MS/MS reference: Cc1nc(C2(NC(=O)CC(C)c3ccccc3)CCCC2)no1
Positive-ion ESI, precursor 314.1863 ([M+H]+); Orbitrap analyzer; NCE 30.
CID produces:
abundant	84.081 105.070 109.076 151.086 168.113
low abundance	91.054 119.086 149.096
